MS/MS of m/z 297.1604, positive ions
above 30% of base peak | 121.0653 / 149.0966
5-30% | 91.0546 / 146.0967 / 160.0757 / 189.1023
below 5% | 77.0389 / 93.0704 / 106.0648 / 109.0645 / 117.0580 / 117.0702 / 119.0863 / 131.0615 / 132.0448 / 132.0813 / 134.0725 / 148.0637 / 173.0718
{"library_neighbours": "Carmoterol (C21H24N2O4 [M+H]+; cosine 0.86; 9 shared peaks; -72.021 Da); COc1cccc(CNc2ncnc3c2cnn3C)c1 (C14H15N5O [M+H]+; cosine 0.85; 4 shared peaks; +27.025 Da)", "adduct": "[M+H]+", "candidate_formulas": "C18H20N2O2 (+2.2 ppm), C17H25ClO2 (-4.0 ppm), C12H22F2N2O4 (-5.5 ppm), C14H26ClFO3 (-7.9 ppm); 23 CHNOPSFCl formulas within 10 ppm", "formula": "C18H20N2O2", "groups": "lactam, methoxy, aniline nitrogen, benzene ring", "name": "6-{[1-(4-methoxyphenyl)propyl]amino}-2,3-dihydro-1H-isoindol-1-one", "smiles": "CCC(Nc1ccc2c(c1)C(=O)NC2)c1ccc(OC)cc1", "instrument": "Bruker timsTOF Pro 2", "collision_energy": "40 eV", "ccs": "175.3"}
